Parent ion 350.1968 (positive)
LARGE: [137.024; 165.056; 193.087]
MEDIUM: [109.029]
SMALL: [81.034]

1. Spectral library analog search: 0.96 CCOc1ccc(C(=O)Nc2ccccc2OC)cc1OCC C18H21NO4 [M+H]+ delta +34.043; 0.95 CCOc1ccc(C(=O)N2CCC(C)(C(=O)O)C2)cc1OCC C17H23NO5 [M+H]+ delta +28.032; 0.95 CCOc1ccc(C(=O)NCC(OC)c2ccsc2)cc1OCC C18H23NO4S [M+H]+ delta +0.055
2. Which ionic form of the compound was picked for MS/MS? [M+H]+
3. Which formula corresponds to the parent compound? C19H27NO5
4. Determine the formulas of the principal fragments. 193.087 C11H13O3+; 165.056 C9H9O3+; 137.024 C7H5O3+; 109.029 C6H5O2+
5. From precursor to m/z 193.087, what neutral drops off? C8H15NO2
6. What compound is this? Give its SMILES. CCOc1ccc(C(=O)OCC(=O)N2CCCCCC2)cc1OCC
7. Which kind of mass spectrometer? Bruker timsTOF Pro 2
8. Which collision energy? 40 eV
9. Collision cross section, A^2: 192.8
